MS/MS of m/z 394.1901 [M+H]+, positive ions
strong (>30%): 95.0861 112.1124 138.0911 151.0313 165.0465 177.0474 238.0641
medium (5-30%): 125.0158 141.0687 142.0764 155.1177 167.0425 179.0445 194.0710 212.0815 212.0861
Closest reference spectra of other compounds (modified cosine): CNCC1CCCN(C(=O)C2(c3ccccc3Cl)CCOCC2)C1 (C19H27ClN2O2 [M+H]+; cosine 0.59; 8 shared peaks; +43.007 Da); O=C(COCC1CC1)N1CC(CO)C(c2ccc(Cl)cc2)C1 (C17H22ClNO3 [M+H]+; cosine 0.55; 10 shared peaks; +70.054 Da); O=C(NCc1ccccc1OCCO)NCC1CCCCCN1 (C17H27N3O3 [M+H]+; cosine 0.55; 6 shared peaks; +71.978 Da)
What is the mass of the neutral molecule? 393.1819
Which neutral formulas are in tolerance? C20H28ClN3O3 (+2.3 ppm), C18H24F5N3O (-2.9 ppm), C16H26F3N5OS (+4.6 ppm); 80 CHNOPSFCl formulas within 10 ppm
What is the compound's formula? C20H28ClN3O3
Product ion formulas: 177.0474 C11H10Cl+, 112.1124 C7H14N+, 95.0861 C7H11+
What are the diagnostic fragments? 125.0158 = chlorobenzyl
Connectivity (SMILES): NCCC1CCC(NC(=O)C(=O)N2CC(CO)C(c3ccc(Cl)cc3)C2)C1
Which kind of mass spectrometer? Bruker timsTOF Pro 2
Energy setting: 40 eV
Collision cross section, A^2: 201.5
